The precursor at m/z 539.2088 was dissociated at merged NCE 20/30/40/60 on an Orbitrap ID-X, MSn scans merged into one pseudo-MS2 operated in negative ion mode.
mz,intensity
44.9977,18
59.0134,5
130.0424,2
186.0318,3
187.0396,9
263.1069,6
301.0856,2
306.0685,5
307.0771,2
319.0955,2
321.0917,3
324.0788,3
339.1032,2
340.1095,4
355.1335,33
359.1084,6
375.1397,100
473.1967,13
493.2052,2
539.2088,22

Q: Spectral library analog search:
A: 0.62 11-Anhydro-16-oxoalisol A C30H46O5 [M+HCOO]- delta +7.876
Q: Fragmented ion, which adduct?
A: [M+HCOO]-
Q: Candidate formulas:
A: C26H32F2O7 (-2.0 ppm), C22H28F2N6O5 (+3.4 ppm), C24H33Cl2FN6 (-4.4 ppm); 148 CHNOPSFCl formulas within 5 ppm
Q: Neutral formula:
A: C26H32F2O7
Q: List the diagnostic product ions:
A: 59.0134 = acetate or sugar cross-ring ion
Q: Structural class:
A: Steroids and steroid derivatives / Pregnane steroids
Q: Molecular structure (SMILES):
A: CC(=O)OCC(=O)C12OC(C)(C)OC1CC1C3CC(F)C4=CC(=O)C=CC4(C)C3(F)C(O)CC12C
Q: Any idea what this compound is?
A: fluocinonide
